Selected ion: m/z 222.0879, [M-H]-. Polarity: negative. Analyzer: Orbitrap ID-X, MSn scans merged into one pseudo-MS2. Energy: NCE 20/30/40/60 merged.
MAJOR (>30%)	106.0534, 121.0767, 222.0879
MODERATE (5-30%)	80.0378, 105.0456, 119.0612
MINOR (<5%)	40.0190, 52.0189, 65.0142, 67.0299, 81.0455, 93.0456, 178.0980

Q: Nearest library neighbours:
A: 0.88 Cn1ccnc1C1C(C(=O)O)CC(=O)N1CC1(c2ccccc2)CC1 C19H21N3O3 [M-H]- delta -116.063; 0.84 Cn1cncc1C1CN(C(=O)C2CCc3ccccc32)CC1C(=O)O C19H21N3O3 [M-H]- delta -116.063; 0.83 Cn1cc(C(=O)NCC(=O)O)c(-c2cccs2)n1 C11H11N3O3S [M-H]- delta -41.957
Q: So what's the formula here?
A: C10H13N3O3
Q: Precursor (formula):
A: C10H12N3O3-
Q: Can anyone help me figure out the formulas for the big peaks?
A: 121.0767 C7H9N2-, 119.0612 C7H7N2-, 106.0534 C6H6N2-, 105.0456 C6H5N2-, 81.0455 C4H5N2-, 80.0378 C4H4N2-
Q: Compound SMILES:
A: O=C1CC(C(=O)O)C(c2ccnn2C)N1C
